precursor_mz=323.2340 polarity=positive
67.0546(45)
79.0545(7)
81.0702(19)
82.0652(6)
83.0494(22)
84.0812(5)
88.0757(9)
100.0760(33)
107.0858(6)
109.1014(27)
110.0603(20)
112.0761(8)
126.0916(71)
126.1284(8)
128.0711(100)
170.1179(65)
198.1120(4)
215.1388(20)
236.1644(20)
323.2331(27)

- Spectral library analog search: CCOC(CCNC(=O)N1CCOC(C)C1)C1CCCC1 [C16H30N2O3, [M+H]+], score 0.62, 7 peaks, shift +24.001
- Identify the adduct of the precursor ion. [M+H]+
- Neutral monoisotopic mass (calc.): 322.2256
- Formulas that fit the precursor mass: C16H35O4P (-1.8 ppm), C18H30N2O3 (+3.4 ppm), C13H31ClN6O (+6.0 ppm), C15H34N2O3S (-7.1 ppm), C13H28F2N6O (-7.9 ppm); 15 CHNOPSFCl formulas within 10 ppm
- Formula: C18H30N2O3
- Any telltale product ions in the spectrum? 100.0760 = methylene-morpholinium
- Output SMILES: O=C(NCC1(CC2CC2)CC1)C1CCC(CN2CCOCC2)O1
- Which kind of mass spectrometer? Bruker timsTOF Pro 2
- Energy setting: 40 eV
- CCS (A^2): 180.3
